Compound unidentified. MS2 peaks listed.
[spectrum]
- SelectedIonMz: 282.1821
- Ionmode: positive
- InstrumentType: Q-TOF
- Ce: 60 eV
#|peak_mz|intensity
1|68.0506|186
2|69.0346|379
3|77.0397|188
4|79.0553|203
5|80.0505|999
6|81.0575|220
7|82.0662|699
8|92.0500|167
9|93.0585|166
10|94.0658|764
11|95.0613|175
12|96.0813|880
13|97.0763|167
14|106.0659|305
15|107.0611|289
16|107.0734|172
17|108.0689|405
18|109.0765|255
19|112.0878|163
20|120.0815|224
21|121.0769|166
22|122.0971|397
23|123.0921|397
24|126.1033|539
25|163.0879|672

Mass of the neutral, [M+H]+ basis: 282.1821 - 1.0073 = 281.1748 Da
Q: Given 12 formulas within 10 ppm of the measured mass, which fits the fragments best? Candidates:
C14H23N3O3 +3.1 ppm, 100%
C12H20FN7 -5.7 ppm, 89%
C8H24N7O2P +6.8 ppm, 51%
The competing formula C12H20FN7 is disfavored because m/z 163.0879, explained by C14H23N3O3 as C9H11N2O+, is not a subformula ion of it.
C14H23N3O3 was retained as the molecular formula: +3.1 ppm, RDBE 5, best fragment agreement.
Consistent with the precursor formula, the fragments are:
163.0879 C9H11N2O+, loss of C5H13NO2
126.1033 C6H12N3+, loss of C8H12O3
108.0689 C6H8N2+, loss of C8H16NO3
96.0813 C6H10N+, loss of C8H14N2O3
94.0658 C6H8N+, loss of C8H16N2O3
82.0662 C5H8N+, loss of C9H16N2O3
80.0505 C5H6N+, loss of C9H18N2O3
Portions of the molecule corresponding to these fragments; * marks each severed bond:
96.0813 *CN1CCC(*)CC1
94.0658 *CN1CCC(*)CC1
82.0662 *C1CCN(*)CC1
80.0505 *C1CCN(*)CC1
The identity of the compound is COCC(O)CN1CCC(c2noc(C3CC3)n2)CC1, formula C14H23N3O3.
